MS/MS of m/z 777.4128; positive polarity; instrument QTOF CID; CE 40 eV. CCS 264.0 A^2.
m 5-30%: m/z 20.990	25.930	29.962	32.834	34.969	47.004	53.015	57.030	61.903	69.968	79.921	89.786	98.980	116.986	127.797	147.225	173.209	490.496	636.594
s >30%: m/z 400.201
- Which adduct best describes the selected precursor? [2M+Na]+
- neutral_monoisotopic_mass: 377.2103
- MolecularFormula: C23H27N3O2
- Product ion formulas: 400.201 C23H27N3NaO2+; 53.015 C2HN2+
- SMILES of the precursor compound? CC(=O)NC1CCCN(C(=O)CN2CCc3c(-c4ccccc4)cccc32)C1
- So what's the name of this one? N-{1-[2-(4-phenyl-2,3-dihydro-1H-indol-1-yl)acetyl]piperidin-3-yl}acetamide
